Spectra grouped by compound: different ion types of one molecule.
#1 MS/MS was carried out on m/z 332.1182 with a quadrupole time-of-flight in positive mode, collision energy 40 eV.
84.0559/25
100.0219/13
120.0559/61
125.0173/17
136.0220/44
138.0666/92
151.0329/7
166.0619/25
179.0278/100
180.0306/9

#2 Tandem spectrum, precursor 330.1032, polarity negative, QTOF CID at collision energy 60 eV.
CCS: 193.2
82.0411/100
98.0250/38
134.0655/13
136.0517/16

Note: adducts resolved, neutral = 331.1109 from 332.1182 as [M+H]+, 331.1105 from 330.1032 as [M-H]-.
Suggest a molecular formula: C15H17N5O2S. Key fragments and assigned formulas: from the [M-H]- precursor, 136.0517 C6H6N3O-; 82.0411 C3H4N3-. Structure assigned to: N-[1-(propan-2-yl)-1H-pyrazol-5-yl]-3-[3-(thiophen-3-yl)-1,2,4-oxadiazol-5-yl]propanamide. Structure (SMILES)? CC(C)n1nccc1NC(=O)CCc1nc(-c2ccsc2)no1.
